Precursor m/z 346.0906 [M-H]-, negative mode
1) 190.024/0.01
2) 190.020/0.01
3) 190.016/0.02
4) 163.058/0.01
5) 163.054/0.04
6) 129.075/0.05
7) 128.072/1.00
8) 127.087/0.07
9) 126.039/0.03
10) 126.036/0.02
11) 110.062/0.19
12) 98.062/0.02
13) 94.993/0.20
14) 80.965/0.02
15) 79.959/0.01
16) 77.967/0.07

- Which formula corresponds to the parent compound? C13H21N3O4S2
- Which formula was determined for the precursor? C13H20N3O4S2-
- Interpreted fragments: 163.054 C5H11N2O2S-, 128.072 C6H10NO2-, 110.062 C6H8NO-, 94.993 H3N2O2S-, 77.967 NO2S-
- Structure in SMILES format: CCc1cnc(CCNS(=O)(=O)N2CCCC(C(=O)O)C2)s1
- Compound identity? 1-{[2-(5-ethyl-1,3-thiazol-2-yl)ethyl]sulfamoyl}piperidine-3-carboxylic acid
- MS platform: Bruker timsTOF Pro 2
- Which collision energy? 40 eV
- Collision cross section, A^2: 177.4
